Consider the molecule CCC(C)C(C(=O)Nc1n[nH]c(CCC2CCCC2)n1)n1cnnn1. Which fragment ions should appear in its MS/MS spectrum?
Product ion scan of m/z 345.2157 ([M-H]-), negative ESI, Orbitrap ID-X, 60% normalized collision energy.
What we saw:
- 96.0435 (8) C3H4N4-
- 178.1214 (5) C9H14N4-
- 179.1292 (100) C9H15N4-
- 204.1246 (3)
- 205.1084 (15) C10H13N4O-
- 247.1915 (2) C14H23N4-
